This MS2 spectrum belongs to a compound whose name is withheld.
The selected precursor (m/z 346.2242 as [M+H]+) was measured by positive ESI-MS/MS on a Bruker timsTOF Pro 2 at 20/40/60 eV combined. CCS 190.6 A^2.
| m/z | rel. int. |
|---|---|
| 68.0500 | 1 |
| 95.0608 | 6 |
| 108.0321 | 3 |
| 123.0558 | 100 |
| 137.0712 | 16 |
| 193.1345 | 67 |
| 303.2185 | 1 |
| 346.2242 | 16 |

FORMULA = C18H27N5O2
SMILES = CCc1c(C(=O)NCc2cc3n(n2)CCCO3)cnn1C(CC)CC
